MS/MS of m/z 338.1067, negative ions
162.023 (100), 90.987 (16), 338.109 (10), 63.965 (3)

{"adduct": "[M-H]-", "neutral_mass": "339.1140", "formula": "C16H21NO5S", "precursor_ion": "C16H20NO5S-", "fragments": "162.023 C5H8NO3S-, 90.987 C2H3O2S-", "smiles": "CCC(CNC(=O)C1CCCS1(=O)=O)(C(=O)O)c1ccccc1", "instrument": "Bruker timsTOF Pro 2", "collision_energy": "20/40/60 eV combined", "ccs": "175.2"}
